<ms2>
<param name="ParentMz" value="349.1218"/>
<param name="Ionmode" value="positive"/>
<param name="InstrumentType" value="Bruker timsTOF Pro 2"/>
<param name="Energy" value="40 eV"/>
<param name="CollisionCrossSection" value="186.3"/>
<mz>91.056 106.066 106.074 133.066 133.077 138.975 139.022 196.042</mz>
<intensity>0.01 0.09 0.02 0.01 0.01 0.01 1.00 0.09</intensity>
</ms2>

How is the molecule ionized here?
[M+H]+
Neutral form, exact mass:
348.1144
What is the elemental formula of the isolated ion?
C17H21N2O4S+
Fragment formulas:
196.042 C9H10NO2S+; 139.022 C7H7OS+; 106.066 C7H8N+
Composition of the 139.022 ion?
C7H7OS+
What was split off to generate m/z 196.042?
C8H11NO2
Which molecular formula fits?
C17H20N2O4S
From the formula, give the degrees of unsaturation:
9
Which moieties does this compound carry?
amide; methoxy; benzene ring; thiophene
Best-matching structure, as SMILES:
COc1cc(NC(=O)CNC(=O)c2cc(C)c(C)s2)cc(OC)c1
